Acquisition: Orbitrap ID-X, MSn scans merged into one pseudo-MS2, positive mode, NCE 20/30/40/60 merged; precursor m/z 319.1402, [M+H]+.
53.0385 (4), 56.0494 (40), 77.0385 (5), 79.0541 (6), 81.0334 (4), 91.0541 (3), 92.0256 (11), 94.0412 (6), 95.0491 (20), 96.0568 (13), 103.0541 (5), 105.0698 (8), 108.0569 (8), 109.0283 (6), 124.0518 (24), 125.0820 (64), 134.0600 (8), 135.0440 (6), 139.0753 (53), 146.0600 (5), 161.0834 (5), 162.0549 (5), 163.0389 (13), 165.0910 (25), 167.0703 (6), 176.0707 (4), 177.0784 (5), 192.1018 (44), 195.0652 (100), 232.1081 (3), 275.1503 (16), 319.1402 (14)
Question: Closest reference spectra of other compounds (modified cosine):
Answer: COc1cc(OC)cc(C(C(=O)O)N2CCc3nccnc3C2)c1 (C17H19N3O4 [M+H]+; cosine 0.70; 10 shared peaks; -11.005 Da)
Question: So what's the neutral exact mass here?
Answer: 318.1328
Question: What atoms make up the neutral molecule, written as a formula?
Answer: C15H18N4O4
Question: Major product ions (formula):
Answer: 195.0652 C10H11O4+; 139.0753 C8H11O2+; 125.0820 C5H9N4+
Question: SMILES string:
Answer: COc1cc(OC)cc(C(C(=O)O)N2CCn3ncnc3C2)c1
